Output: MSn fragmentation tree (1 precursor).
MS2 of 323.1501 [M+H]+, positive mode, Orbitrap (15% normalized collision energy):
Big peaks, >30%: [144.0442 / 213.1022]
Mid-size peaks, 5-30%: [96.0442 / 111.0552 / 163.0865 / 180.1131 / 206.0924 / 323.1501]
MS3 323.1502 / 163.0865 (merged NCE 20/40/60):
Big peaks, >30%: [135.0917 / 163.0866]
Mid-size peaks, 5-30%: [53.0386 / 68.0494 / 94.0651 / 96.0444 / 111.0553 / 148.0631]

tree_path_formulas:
C18H19N4O2+, minus C9H8N2O gives C9H11N2O+
{"formula": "C18H18N4O2", "smiles": "c1cccc2[nH]c(C(=O)N3CCC(Oc4ccc(C)nn4)C3)cc12"}
